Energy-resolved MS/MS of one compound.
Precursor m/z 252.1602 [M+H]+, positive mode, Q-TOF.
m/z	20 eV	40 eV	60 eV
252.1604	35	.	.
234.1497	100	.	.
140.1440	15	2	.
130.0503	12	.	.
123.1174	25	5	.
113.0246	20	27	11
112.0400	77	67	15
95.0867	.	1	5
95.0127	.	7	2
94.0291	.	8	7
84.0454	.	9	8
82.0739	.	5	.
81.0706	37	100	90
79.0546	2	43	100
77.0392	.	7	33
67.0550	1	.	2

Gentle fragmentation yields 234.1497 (C14H20NO2+) as the main ion, while stronger fragmentation makes 79.0546 (C6H7+) the main ion.
Fragments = 234.1497 C14H20NO2+, 140.1440 C9H18N+, 130.0503 C5H8NO3+, 123.1174 C9H15+, 113.0246 C5H5O3+, 112.0400 C5H6NO2+, 81.0706 C6H9+, 79.0546 C6H7+
Formula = C14H21NO3
Smiles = O=C(O)C1CC1C(=O)NC1CCCC(C2CC2)C1
